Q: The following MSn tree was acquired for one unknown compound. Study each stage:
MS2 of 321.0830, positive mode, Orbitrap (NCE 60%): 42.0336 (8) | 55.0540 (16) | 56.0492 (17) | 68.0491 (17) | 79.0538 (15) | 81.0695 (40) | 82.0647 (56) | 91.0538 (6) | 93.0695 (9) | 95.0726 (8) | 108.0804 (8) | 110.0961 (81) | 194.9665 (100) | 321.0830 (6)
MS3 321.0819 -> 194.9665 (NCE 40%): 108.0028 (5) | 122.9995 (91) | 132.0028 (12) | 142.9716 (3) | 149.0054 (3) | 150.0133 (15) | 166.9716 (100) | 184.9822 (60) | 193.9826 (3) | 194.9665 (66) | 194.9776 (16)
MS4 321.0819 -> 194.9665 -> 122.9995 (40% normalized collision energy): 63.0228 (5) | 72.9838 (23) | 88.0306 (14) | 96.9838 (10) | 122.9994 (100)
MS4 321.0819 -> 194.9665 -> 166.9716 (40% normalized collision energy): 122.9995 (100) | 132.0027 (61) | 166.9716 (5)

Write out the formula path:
C16H18ClN2OS+ -(C7H14N2)-> C9H4ClOS+ -(CO)-> C8H4ClS+
Q: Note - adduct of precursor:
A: [M+H]+
Q: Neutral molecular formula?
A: C16H17ClN2OS
Q: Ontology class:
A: 1-benzothiophenes
Q: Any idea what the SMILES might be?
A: O=C(NC1CN2CCC1CC2)c1cc2cccc(Cl)c2s1
Q: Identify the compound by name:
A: Encenicline
